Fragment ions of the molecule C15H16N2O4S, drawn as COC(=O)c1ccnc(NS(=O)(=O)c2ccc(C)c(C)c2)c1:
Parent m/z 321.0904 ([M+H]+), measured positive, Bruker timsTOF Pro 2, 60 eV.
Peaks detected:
> 77.0395 = 999
> 79.0549 = 689
> 92.0371 = 82
> 93.0454 = 435
> 94.0292 = 490
> 94.0532 = 318
> 103.0547 = 678
> 105.0704 = 812
> 121.0398 = 477
> 181.0767 = 192
> 195.0925 = 365
> 196.0999 = 192
> 209.0726 = 64
> 239.0825 = 285
> 240.0896 = 154
> 255.1138 = 78
Collision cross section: 175.1
